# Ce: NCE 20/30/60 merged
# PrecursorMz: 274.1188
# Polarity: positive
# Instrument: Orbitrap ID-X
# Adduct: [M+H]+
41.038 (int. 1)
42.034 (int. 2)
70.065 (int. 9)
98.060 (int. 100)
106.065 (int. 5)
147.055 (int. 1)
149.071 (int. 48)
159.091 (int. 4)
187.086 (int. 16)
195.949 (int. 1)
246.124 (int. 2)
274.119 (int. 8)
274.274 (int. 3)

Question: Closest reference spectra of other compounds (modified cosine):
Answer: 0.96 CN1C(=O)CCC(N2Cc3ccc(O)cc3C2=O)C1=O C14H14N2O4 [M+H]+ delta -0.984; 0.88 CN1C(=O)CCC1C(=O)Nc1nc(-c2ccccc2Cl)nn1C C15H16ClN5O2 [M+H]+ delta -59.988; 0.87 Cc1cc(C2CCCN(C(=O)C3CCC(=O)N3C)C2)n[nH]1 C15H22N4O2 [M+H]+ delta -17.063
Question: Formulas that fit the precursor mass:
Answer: C14H15N3O3 (+0.7 ppm), C12H17F2N3S (+1.5 ppm), C9H18F3N3OS (-2.7 ppm), C10H19F3NO2P (+3.6 ppm), C8H16N7O2P (+4.4 ppm); 11 CHNOPSFCl formulas within 5 ppm
Question: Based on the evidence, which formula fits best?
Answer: C14H15N3O3
Question: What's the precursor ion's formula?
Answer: C14H16N3O3+
Question: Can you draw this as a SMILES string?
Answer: CN1C(=O)CCC(N2Cc3c(N)cccc3C2=O)C1=O
